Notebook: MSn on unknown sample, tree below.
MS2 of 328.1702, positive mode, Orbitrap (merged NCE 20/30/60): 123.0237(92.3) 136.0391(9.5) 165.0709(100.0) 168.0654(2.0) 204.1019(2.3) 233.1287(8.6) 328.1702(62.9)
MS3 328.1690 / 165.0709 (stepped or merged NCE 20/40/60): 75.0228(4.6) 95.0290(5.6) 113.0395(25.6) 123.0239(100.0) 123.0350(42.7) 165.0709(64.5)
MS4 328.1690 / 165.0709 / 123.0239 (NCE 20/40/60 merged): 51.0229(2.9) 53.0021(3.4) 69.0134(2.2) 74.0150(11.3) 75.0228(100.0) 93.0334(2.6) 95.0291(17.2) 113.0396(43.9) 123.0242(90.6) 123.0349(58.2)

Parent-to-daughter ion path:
C20H23FNO2+, minus C10H13NO gives C10H10FO+, minus C3H6 gives C7H4FO+
{"adduct": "[M+H]+", "formula": "C20H22FNO2", "smiles": "O=C(CCCN1CCOC(c2ccccc2)C1)c1ccc(F)cc1", "name": "1-(4-fluorophenyl)-4-(2-phenylmorpholin-4-yl)butan-1-one"}
